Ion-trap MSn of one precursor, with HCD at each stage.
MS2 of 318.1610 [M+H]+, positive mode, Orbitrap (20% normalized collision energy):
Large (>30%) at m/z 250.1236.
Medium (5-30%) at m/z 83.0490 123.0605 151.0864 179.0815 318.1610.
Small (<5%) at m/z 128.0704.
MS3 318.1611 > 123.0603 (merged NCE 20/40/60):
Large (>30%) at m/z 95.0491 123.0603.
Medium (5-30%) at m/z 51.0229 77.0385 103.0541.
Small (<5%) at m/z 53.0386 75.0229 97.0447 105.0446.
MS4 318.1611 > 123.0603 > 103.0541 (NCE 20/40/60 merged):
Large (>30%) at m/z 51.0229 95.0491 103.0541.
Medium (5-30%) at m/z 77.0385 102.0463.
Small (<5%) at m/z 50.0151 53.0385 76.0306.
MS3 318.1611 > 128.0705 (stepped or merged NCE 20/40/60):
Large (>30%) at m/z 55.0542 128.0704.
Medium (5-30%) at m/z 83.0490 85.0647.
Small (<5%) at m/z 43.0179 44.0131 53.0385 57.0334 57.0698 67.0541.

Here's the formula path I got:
C17H21FN3O2+ -(C9H13N3O2)-> C8H8F+ -(FH)-> C8H7+
C17H21FN3O2+ -(C11H11FN2)-> C6H10NO2+
1. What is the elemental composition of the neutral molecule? C17H20FN3O2
2. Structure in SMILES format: c1cnn(CC2CCOC2C(=O)NCc2ccc(C)c(F)c2)c1
